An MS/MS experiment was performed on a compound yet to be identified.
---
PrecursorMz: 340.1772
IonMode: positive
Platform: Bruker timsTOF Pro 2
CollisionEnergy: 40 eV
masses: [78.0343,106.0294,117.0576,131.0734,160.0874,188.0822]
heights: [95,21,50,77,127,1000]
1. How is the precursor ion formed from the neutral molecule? [M+H]+
2. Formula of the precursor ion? C18H22N5O2+
3. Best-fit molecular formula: C18H21N5O2
4. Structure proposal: CC1(c2nnc(-c3ccccn3)o2)CN(C(=O)NC2CC=CCC2)C1
